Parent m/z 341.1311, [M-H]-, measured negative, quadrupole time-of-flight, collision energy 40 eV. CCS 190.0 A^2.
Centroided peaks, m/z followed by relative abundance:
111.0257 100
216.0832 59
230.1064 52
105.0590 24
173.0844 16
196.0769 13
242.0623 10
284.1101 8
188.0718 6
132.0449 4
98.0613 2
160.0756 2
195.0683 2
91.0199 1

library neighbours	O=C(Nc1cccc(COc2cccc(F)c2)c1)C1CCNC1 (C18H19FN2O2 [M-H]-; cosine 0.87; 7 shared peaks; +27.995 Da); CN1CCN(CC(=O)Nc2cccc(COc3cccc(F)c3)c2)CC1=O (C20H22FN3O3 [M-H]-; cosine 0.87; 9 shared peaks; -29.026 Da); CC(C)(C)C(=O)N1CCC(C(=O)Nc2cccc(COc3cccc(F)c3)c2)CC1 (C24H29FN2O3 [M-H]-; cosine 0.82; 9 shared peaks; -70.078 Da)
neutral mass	342.1380
formula	C19H19FN2O3
precursor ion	C19H18FN2O3-
fragments	230.1064 C13H14N2O2-, 216.0832 C13H11FNO-, 111.0257 C6H4FO-
smiles	CNC(=O)C1(C(=O)Nc2cccc(COc3cccc(F)c3)c2)CC1
